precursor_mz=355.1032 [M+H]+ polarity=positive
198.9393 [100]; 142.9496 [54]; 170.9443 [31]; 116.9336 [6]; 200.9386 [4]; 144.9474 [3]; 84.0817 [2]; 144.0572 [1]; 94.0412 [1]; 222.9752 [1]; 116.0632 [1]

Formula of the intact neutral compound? C16H23BrN2O2
Write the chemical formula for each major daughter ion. 198.9393 C7H4BrO2+; 170.9443 C6H4BrO+; 142.9496 C5H4Br+
Connectivity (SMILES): CNC1CCN(C(=O)c2ccc(Br)cc2OC(C)C)CC1
Name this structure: 1-[4-bromo-2-(propan-2-yloxy)benzoyl]-N-methylpiperidin-4-amine
Instrument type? Bruker timsTOF Pro 2
Which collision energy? 60 eV
CCS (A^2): 175.0
